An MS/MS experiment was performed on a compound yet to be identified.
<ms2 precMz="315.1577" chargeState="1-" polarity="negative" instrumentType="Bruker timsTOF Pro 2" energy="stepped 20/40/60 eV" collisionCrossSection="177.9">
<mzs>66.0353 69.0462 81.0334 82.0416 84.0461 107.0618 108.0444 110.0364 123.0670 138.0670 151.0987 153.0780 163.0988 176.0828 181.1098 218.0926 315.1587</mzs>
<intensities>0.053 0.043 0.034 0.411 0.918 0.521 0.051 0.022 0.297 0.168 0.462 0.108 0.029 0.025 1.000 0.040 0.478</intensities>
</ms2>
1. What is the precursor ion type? [M-H]-
2. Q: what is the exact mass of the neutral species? 316.1648
3. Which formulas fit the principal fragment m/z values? 181.1098 C8H13N4O-; 107.0618 C6H7N2-; 84.0461 C4H6NO-
4. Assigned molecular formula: C15H20N6O2
5. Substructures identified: urea; pyridine; morpholine
6. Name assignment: 2-(4-ethyl-4H-1,2,4-triazol-3-yl)-N-(6-methylpyridin-3-yl)morpholine-4-carboxamide
7. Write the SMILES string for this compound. CCn1cnnc1C1CN(C(=O)Nc2ccc(C)nc2)CCO1
